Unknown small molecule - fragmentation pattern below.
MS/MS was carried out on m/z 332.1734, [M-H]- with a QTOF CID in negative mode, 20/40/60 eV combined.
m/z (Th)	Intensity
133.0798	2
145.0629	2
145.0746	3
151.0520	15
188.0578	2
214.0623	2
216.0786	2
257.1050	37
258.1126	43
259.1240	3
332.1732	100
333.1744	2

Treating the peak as [M-H]- leaves a neutral of 332.1734 + 1.0073 = 333.1807 Da.
23 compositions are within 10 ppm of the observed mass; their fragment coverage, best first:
C16H23N5O3 +1.8 ppm, 96%
C14H28N3O4P -3.2 ppm, 94%
C10H24N9O2P +4.9 ppm, 93%
Formula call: C16H23N5O3 | +1.8 ppm | RDBE 8
Candidate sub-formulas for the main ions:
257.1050 C13H13N4O2-, loss of C3H9NO
151.0520 C7H7N2O2-, loss of C9H15N3O
Pieces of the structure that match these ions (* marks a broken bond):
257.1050 *C(CNC(=O)c1c(C)noc1C)C(*)c1ccnn1C
151.0520 *CNC(=O)c1c(C)noc1C
Taken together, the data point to 3,5-dimethyl-N-{[(2S,3S)-4-methyl-3-(1-methyl-1H-pyrazol-5-yl)morpholin-2-yl]methyl}-1,2-oxazole-4-carboxamide (C16H23N5O3; Cc1noc(C)c1C(=O)NCC1OCCN(C)C1c1ccnn1C).
